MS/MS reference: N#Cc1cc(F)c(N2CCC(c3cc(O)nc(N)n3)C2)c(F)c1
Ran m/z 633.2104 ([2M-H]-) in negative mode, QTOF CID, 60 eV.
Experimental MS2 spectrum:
150.0669/12  153.0266/12  175.0308/13  253.0896/34  296.0948/11  316.1015/100
CCS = 269.8
